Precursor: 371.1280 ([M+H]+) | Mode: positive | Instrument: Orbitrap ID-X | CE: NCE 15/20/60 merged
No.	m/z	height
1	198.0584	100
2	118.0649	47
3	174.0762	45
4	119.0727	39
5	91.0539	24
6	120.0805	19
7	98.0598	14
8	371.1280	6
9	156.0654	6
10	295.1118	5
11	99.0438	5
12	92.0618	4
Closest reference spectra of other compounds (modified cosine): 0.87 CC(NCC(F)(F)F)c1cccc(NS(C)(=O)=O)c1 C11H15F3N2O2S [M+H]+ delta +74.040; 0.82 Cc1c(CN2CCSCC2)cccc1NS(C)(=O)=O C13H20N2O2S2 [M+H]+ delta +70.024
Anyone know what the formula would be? C16H22N2O6S
Which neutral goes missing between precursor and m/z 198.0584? C7H11NO4
Do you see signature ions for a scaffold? 91.0539 = benzyl/tropylium
Substructures: carboxylic acid, amide, aniline nitrogen, sulfonamide, benzene ring
What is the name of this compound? 4-{[1-(3-methanesulfonamidophenyl)ethyl]carbamoyl}oxane-4-carboxylic acid
Assigned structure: CC(NC(=O)C1(C(=O)O)CCOCC1)c1cccc(NS(C)(=O)=O)c1
